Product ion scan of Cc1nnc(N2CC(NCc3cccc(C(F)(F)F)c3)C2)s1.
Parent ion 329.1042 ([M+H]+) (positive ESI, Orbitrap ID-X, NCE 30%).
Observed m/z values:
42.0339 4 C2H4N+
58.9949 3
69.0445 6 C3H5N2+
71.9901 4
81.0333 4
86.0057 9
95.0603 7
99.0010 2 C3H3N2S+
113.0166 13 C4H5N2S+
116.0275 16 C3H6N3S+
128.0275 33 C4H6N3S+
140.0277 2 C5H6N3S+
142.0432 16 C5H8N3S+
154.0431 100 C6H8N3S+
159.0414 61 C8H6F3+
170.0619 3 C6H10N4S+
188.0681 4 C9H9F3N+
214.0836 40 C11H11F3N+
274.0624 2
329.1039 63 C14H16F3N4S+
